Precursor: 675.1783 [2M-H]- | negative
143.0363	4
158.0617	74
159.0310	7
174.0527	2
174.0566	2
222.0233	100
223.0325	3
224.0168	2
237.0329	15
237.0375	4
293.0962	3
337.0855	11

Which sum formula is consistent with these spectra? C15H18N2O5S. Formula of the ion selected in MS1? C30H35N4O10S2-. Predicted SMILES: c1(OC)ccc(S(=O)(=O)NC(C(=O)O)C(C)C)c2ncccc12. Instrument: Bruker timsTOF Pro 2. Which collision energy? 60 eV. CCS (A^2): 235.3.
